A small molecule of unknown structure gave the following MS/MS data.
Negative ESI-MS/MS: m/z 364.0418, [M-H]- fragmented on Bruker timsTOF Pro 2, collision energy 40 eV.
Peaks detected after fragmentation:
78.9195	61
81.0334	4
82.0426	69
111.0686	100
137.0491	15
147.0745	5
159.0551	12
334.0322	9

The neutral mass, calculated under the [M-H]- assumption, is 364.0418 + 1.0073 = 365.0491 Da.
Allowing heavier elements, C14H16BrN5O2 fits at +0.9 ppm (RDBE 9).
Explained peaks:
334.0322 C13H13BrN5O-, loss of formaldehyde (CH2O)
159.0551 C9H7N2O-, loss of C5H8BrN3O
111.0686 C4H7N4-, loss of C10H8BrNO2
82.0426 C3H4N3-, loss of C11H11BrN2O2
81.0334 C5H5O-, loss of C9H10BrN5O
78.9195 Br-, loss of C14H15N5O2; bromide
Spectrum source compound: O=C(NCCc1ncn[nH]1)C1CCOC1c1cncc(Br)c1, C14H16BrN5O2.
